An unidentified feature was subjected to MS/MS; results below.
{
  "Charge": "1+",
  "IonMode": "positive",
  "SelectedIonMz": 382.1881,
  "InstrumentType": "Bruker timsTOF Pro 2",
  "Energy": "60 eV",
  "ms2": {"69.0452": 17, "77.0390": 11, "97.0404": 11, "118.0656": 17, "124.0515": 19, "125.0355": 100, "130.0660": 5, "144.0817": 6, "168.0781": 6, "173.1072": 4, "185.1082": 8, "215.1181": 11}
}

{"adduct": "[M+H]+", "neutral_mass": "381.1801", "precursor_ion": "C20H24N5O3+", "fragments": "215.1181 C13H15N2O+, 185.1082 C12H13N2+, 168.0781 C7H10N3O2+, 125.0355 C5H5N2O2+, 124.0515 C5H6N3O+, 97.0404 C4H5N2O+, 77.0390 C6H5+, 69.0452 C3H5N2+", "diagnostic_ions": "77.0390 = phenyl", "formula": "C20H23N5O3", "rdbe": "12", "groups": "amide, benzene ring, morpholine, imidazole, pyrazole", "smiles": "Cc1nn(-c2ccccc2)c(C)c1C1COCCN1C(=O)c1cn(C)c(=O)[nH]1"}
